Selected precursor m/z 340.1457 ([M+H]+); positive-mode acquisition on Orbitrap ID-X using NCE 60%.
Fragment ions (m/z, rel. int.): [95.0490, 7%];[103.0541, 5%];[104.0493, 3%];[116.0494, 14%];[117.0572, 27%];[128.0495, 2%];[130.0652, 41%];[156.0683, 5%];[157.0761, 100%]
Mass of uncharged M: 339.1383
Formula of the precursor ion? C19H19FN3O2+
Annotate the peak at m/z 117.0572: C8H7N+
Neutral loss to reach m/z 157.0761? C9H10FNO2
Molecular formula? C19H18FN3O2
Deduced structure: c1cc(CN(C)C(=O)c2cccc(OC)c2F)nn1-c1ccccc1
